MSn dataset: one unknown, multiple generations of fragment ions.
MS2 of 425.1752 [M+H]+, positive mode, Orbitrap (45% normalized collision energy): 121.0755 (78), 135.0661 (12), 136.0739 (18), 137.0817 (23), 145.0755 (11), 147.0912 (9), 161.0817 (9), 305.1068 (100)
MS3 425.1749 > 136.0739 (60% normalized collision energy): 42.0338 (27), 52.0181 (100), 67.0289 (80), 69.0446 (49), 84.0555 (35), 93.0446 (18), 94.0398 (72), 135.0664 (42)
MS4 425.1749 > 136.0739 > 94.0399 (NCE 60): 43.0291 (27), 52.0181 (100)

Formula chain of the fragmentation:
C21H25N6O2S+ -(C15H17N2O2S)-> C6H8N4+ -(C2H4N)-> C4H4N3+
formula	C21H24N6O2S
name	5-(4-ETHYLBENZENESULFONYL)-2-[4-(PYRIDIN-2-YL)PIPERAZIN-1-YL]PYRIMIDIN-4-AMINE
smiles	CCc1ccc(S(=O)(=O)c2cnc(N3CCN(c4ccccn4)CC3)nc2N)cc1
